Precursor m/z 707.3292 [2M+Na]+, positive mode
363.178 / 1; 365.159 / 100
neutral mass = 342.1692
formula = C18H22N4O3
instrument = Bruker timsTOF Pro 2
collision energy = 20/40/60 eV combined
ccs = 262.4
